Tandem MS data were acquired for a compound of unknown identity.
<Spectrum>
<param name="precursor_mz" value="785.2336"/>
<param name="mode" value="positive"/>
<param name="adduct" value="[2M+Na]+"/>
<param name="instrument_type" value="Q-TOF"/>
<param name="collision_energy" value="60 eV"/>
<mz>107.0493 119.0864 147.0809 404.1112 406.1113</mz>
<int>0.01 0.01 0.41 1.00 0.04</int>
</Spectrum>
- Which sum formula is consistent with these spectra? C19H21F2NO3S
- Assigned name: N-[(2,6-difluorophenyl)methyl]-2-(2,3-dihydro-1-benzofuran-5-yl)-N-ethylethane-1-sulfonamide
- Compound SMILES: CCN(Cc1c(F)cccc1F)S(=O)(=O)CCc1ccc2c(c1)CCO2
